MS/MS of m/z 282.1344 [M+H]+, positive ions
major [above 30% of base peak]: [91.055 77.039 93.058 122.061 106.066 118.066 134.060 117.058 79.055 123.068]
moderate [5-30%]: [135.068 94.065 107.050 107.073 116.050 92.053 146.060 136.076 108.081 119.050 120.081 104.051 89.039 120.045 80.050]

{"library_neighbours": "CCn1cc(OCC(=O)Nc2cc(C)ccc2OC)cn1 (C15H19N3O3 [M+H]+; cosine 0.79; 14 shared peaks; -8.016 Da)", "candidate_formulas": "C15H23NS2 (-0.2 ppm), C14H19NO5 (+2.8 ppm), C12H24FNOS2 (-4.3 ppm); 16 CHNOPSFCl formulas within 10 ppm", "formula": "C14H19NO5", "fragments": "134.060 C8H8NO+, 122.061 C7H8NO+, 118.066 C8H8N+, 117.058 C8H7N+, 106.066 C7H8N+, 93.058 C6H7N+, 91.055 C7H7+, 77.039 C6H5+", "smiles": "O(CC(=O)O)c1ccc(NC(=O)COC(C)C)c(C)c1", "instrument": "Bruker timsTOF Pro 2", "collision_energy": "60 eV", "ccs": "171.2"}
